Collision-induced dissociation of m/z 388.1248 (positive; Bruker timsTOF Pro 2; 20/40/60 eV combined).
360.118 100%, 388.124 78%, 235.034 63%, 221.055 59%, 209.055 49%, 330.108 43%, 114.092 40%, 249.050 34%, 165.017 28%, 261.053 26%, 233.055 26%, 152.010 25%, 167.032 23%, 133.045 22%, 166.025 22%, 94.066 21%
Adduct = [M+H]+
Neutral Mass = 387.1165
Formula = C18H18FN5O2S
Fragments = 235.034 C11H8FN2OS+; 209.055 C10H10FN2S+
Smiles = Cc1sc(NC(=O)c2cn(CC3(C)COC3)nn2)nc1-c1ccc(F)cc1
